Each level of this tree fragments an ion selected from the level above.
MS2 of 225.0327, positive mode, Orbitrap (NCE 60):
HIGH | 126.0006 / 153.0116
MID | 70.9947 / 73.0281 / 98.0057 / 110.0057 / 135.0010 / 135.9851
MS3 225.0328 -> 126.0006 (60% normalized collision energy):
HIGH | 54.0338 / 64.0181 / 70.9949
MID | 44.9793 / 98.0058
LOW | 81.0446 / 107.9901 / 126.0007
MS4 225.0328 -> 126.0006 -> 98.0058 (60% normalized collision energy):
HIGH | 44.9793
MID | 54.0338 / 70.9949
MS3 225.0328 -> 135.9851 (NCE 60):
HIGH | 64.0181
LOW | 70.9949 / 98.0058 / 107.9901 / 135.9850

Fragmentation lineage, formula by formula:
C9H9N2O3S+ -(C3H7NO2)-> C6H2NOS+
Identify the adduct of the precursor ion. [M+H]+
Neutral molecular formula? C9H8N2O3S
Proposed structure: O=C(O)CCn1cnc2ccsc2c1=O
